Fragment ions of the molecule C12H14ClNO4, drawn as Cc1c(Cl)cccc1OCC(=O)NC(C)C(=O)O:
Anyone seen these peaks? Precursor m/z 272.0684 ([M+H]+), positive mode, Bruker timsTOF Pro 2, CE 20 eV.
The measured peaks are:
strong (>30%): 226.064 [C11H13ClNO2+] 155.026 [C8H8ClO+]
medium (5-30%): 102.055 [C4H8NO2+] 125.015 [C7H6Cl+] 200.067
weak (<5%): 74.059 [C3H8NO+] 198.070 [C10H13ClNO+]
CCS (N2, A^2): 163.0
